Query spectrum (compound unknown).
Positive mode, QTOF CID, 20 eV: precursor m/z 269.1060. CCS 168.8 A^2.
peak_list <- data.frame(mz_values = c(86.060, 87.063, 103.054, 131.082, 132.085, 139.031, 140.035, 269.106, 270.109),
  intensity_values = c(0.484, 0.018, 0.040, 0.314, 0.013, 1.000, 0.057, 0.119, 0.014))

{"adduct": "[M+H]+", "formula": "C13H17ClN2O2", "name": "N-[1-(4-chlorophenyl)ethyl]-4-hydroxypyrrolidine-2-carboxamide", "smiles": "C1(C(=O)NC(C)c2ccc(Cl)cc2)CC(O)CN1"}
